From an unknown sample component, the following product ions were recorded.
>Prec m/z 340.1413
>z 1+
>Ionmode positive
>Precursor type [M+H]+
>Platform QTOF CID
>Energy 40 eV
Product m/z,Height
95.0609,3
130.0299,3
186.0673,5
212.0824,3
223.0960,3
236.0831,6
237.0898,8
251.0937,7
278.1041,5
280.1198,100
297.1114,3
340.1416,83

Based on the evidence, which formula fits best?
C17H17N5O3
Identify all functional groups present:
ester; methoxy; benzene ring
Write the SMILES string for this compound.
COC(=O)C1CCn2c(nnc2-c2nn(C)c(=O)c3ccccc23)C1
So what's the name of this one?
methyl 3-(3-methyl-4-oxo-3,4-dihydrophthalazin-1-yl)-5H,6H,7H,8H-[1,2,4]triazolo[4,3-a]pyridine-7-carboxylate
